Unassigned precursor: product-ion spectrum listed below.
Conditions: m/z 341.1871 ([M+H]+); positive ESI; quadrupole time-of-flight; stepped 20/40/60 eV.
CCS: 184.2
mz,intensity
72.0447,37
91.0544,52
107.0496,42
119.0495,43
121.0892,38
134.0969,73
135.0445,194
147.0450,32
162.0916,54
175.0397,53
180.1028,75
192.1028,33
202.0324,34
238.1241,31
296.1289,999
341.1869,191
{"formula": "C20H24N2O3", "smiles": "N(C(=O)COc1cc(C(=O)N(C)C)ccc1C)c1cc(C)cc(C)c1"}
